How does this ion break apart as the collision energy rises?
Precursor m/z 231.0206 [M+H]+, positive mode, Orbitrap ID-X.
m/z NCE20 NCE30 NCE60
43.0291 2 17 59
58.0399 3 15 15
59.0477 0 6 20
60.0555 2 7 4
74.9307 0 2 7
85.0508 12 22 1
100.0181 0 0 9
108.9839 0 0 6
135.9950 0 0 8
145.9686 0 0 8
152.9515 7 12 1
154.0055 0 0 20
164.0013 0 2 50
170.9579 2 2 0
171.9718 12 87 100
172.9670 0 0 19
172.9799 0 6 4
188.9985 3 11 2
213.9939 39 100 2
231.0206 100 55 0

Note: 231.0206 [C8H9Cl2N4+] is the top peak at low CE, replaced by 171.9718 [C7H4Cl2N+] once the energy is high.
{"fragments": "213.9939 C8H6Cl2N3+; 171.9718 C7H4Cl2N+; 85.0508 C2H5N4+; 59.0477 CH5N3+; 58.0399 CH4N3+; 43.0291 CH3N2+", "formula": "C8H8Cl2N4", "smiles": "NC(N)=NN=Cc1c(Cl)cccc1Cl", "name": "guanabenz"}
